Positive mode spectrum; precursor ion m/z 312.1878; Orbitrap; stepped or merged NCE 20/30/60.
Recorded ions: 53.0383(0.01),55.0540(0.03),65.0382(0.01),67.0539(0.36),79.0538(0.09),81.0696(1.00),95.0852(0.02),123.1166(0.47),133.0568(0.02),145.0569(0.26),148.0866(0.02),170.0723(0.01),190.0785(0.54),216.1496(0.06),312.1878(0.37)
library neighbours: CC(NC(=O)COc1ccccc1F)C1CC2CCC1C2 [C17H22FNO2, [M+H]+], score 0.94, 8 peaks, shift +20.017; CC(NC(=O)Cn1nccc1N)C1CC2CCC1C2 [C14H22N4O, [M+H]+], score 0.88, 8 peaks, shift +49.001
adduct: [M+H]+
formula: C16H23F2N3O
rdbe: 6
smiles: Cc1cc(C(F)F)nn1CC(=O)NC(C)C1CC2CCC1C2
